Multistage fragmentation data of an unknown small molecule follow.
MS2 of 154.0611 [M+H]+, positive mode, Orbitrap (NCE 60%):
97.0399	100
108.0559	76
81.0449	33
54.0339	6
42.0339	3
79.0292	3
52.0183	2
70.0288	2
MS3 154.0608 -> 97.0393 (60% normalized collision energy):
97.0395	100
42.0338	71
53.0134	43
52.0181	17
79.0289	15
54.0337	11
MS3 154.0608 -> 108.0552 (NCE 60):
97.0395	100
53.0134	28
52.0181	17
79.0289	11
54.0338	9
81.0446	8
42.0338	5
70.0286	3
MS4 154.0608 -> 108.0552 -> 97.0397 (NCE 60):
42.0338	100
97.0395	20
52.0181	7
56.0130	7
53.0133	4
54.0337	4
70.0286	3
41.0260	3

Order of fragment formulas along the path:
C6H8N3O2+ -(C2H3NO)-> C4H5N2O+
C6H8N3O2+ -(CH2O2)-> C5H6N3+
FORMULA	C6H7N3O2
SMILES	O=C(O)CNc1ncccn1
